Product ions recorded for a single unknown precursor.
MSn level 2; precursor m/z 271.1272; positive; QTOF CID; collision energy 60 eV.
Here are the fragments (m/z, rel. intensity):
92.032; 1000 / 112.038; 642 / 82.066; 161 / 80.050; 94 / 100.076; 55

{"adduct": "[M+H]+", "formula": "C10H17F3N2O3", "smiles": "COC1CC(CO)N(C(=O)CNCC(F)(F)F)C1", "name": "1-[(2S,4R)-2-(hydroxymethyl)-4-methoxypyrrolidin-1-yl]-2-[(2,2,2-trifluoroethyl)amino]ethan-1-one"}
